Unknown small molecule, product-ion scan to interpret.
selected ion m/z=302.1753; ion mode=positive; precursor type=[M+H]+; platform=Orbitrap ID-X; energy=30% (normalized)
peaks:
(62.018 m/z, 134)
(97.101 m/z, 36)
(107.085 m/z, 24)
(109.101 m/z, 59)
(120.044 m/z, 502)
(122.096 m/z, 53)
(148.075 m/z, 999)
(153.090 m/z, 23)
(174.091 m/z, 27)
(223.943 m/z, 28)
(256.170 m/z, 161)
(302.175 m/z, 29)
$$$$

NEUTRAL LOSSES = CH2O2 (formic acid (or H2O + CO)) to 256.170
FORMULA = C18H23NO3
SMILES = CCN(C(=O)C12CCC(C)(C(=O)O1)C2(C)C)c1ccccc1
